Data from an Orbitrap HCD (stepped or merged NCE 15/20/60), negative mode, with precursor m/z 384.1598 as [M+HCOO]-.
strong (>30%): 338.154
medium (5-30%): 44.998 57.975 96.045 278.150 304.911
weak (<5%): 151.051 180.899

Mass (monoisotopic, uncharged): 339.1617
Which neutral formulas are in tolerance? C16H25N3O3S (-0.2 ppm), C9H25N9OS2 (-2.2 ppm), C13H26FN3O4S (-3.6 ppm), C9H22FN9O2S (+4.4 ppm); 21 CHNOPSFCl formulas within 5 ppm
Which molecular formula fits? C16H25N3O3S
Which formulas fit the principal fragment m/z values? 338.154 C16H24N3O3S-, 278.150 C14H20N3O3-, 96.045 C5H6NO-
Translate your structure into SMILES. Cc1noc(C)c1C(=O)NCC1(N2CCSCC2)CCOCC1
